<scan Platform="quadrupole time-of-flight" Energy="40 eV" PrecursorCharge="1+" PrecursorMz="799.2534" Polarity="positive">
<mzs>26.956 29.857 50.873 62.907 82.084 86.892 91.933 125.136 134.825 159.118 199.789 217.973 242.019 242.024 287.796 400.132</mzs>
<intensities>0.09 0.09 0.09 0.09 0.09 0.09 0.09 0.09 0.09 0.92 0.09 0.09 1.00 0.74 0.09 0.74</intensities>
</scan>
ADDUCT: [2M+H]+
FORMULA: C18H20F3N3O2S
RDBE: 9
NAME: 4-(4-ethylphenyl)-1-{[1-methyl-3-(trifluoromethyl)-1H-pyrazol-4-yl]sulfonyl}-1,2,3,6-tetrahydropyridine
SMILES: CCc1ccc(C2=CCN(S(=O)(=O)c3cn(C)nc3C(F)(F)F)CC2)cc1
